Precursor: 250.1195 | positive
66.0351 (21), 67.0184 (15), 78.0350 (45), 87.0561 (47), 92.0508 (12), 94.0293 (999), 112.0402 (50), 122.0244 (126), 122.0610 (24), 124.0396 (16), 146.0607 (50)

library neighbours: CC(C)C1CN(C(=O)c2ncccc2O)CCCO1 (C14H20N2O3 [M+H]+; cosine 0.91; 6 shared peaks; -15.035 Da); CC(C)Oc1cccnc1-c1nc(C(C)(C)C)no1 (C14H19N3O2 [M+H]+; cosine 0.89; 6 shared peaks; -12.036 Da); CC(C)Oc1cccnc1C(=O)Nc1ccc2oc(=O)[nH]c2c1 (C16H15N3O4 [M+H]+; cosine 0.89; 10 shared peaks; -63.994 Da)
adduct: [M+H]+
neutral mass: 249.1113
candidate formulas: C10H20NO4P (-3.1 ppm), C12H15N3O3 (+3.5 ppm), C10H12FN7 (-6.4 ppm), C9H19N3O3S (-10.0 ppm); 10 CHNOPSFCl formulas within 10 ppm
formula: C12H15N3O3
fragments: 94.0293 C5H4NO+, 87.0561 C3H7N2O+, 78.0350 C5H4N+
smiles: COCc1noc(-c2ncccc2OC(C)C)n1
instrument: Bruker timsTOF Pro 2
collision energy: 40 eV
